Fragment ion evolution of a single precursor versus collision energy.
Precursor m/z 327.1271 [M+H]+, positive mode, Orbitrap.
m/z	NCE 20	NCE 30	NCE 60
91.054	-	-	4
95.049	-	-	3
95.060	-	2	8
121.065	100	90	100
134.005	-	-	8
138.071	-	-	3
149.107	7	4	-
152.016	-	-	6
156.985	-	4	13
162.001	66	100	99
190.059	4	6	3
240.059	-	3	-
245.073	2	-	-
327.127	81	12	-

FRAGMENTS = 162.001 C8H4NOS+, 156.985 C8HN2S+
FORMULA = C17H18N4OS
SMILES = Cn1cc(C2CCCN(C(=O)c3ccc4ncsc4c3)C2)cn1
